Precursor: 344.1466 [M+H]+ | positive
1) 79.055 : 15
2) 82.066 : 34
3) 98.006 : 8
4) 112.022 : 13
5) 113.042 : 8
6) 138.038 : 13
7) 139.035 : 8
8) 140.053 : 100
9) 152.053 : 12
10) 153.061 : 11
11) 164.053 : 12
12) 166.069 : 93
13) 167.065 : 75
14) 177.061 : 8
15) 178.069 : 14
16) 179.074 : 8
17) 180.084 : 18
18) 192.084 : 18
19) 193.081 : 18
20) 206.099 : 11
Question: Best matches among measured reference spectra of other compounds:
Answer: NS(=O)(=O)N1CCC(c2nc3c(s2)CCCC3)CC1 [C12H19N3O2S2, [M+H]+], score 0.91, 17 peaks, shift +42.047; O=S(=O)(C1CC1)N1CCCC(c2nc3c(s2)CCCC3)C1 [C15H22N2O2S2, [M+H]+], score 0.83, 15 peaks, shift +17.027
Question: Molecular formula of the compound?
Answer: C15H25N3O2S2
Question: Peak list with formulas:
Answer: 192.084 C11H14NS+, 180.084 C10H14NS+, 178.069 C10H12NS+, 167.065 C8H11N2S+, 166.069 C9H12NS+, 140.053 C7H10NS+, 112.022 C5H6NS+, 82.066 C5H8N+
Question: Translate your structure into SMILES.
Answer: CC(C)NS(=O)(=O)N1CCC(c2nc3c(s2)CCCC3)CC1
Question: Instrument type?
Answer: Bruker timsTOF Pro 2
Question: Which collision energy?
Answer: 60 eV
Question: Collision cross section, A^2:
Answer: 177.4
